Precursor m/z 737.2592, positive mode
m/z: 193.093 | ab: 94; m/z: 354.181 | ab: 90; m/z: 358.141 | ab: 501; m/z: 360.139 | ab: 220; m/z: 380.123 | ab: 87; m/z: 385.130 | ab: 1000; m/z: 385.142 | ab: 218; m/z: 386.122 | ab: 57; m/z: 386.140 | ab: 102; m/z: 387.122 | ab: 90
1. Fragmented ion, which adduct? [2M+Na]+
2. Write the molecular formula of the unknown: C18H20ClN5O
3. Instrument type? Bruker timsTOF Pro 2
4. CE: 20/40/60 eV combined
5. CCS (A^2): 248.4
